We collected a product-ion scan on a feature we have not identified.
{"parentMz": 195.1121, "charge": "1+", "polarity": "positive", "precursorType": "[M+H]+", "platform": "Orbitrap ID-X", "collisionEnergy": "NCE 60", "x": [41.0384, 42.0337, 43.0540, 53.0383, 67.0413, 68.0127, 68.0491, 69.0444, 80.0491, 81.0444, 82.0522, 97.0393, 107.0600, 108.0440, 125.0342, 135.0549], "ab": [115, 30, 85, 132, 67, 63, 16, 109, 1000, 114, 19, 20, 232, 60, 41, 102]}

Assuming [M+H]+, what neutral mass results? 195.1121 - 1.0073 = 194.1048 Da.
Q: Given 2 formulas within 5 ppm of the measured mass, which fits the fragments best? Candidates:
C5H15ClN6 +0.8 ppm, 10%
C10H14N2O2 -3.6 ppm, 100%
m/z 107.0600 is explained by C10H14N2O2 as C6H7N2+; no subformula of C5H15ClN6 matches it.
Record: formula C10H14N2O2; mass accuracy -3.6 ppm; RDBE 5; chosen by fragment support.
With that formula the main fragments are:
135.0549 C7H7N2O+, loss of C3H8O
125.0342 C5H5N2O2+, loss of C5H10
107.0600 C6H7N2+, loss of C4H8O2
81.0444 C4H5N2+, loss of C6H10O2
69.0444 C3H5N2+, loss of C7H10O2
43.0540 C3H7+, loss of C7H8N2O2
41.0384 C3H5+, loss of C7H10N2O2
It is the C10H14N2O2 compound drawn as CC(C)n1ncc(C(=O)O)c1C1CC1.
